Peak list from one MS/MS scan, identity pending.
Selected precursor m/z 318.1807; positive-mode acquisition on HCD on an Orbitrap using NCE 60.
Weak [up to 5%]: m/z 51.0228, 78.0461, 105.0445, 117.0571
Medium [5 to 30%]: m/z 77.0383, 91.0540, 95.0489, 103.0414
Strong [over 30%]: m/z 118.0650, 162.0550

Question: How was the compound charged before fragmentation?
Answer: [M+H]+
Question: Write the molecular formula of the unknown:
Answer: C17H23N3O3
Question: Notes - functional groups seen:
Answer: amide; secondary amine; benzene ring
Question: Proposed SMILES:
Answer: n1(C)c(=O)oc2cc(CNC3CCC(NC(C)=O)CC3)ccc21
Question: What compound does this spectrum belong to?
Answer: N-(4-{[(3-methyl-2-oxo-2,3-dihydro-1,3-benzoxazol-6-yl)methyl]amino}cyclohexyl)acetamide
